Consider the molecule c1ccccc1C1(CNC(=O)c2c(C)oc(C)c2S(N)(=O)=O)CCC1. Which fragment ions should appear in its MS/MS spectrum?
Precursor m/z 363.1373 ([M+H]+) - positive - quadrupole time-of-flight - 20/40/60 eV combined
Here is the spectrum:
INTENSE (above 30% of base peak) | 91.054	202.017	363.138
MODERATE (5-30%) | 110.060	137.023	138.031	139.039	145.102	162.128	204.015	346.111
FAINT (below 5%) | 67.054	68.050	165.996	184.007	219.044
CCS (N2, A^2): 181.5
